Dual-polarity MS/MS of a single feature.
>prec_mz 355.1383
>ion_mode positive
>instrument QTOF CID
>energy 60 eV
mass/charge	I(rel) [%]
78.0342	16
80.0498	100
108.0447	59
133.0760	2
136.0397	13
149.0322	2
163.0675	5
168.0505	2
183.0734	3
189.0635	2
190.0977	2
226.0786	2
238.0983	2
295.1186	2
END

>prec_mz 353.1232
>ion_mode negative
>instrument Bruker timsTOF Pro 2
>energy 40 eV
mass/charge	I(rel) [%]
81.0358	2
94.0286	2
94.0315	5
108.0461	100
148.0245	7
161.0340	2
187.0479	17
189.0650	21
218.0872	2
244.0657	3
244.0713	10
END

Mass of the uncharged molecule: 354.1310 from 355.1383 as [M+H]+; 354.1305 from 353.1232 as [M-H]-.
Molecular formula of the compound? C16H17F3N4O2
Which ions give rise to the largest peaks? from the [M+H]+ precursor, 183.0734 C9H9F2N2+, 136.0397 C7H6NO2+, 108.0447 C6H6NO+, 80.0498 C5H6N+, 78.0342 C5H4N+
Predicted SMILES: c12nc(C(F)(F)F)cn1CC(CNC(=O)Cn1ccccc1=O)CC2
